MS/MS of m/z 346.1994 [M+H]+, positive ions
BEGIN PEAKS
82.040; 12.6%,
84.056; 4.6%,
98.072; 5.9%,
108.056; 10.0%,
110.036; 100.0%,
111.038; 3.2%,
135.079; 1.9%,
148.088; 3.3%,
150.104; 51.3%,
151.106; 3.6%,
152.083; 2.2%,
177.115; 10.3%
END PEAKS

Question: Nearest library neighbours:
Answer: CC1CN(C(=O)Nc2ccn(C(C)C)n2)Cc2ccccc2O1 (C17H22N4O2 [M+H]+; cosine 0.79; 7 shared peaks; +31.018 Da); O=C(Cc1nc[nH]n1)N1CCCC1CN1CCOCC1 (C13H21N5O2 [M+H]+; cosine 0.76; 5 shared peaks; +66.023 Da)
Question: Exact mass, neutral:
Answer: 345.1913
Question: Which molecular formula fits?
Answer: C16H23N7O2
Question: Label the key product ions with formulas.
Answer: 150.104 C8H12N3+, 110.036 C4H4N3O+, 82.040 C3H4N3+
Question: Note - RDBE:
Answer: 9
Question: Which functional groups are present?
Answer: lactam, urea, pyrazole
Question: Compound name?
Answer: 1-[1-(1-methyl-1H-pyrazol-3-yl)-2-oxopiperidin-3-yl]-3-[1-(propan-2-yl)-1H-pyrazol-3-yl]urea
Question: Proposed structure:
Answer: CC(C)n1ccc(NC(=O)NC2CCCN(c3ccn(C)n3)C2=O)n1
Question: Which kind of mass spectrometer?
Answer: Bruker timsTOF Pro 2
Question: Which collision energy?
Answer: 60 eV
Question: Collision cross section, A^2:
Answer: 185.6
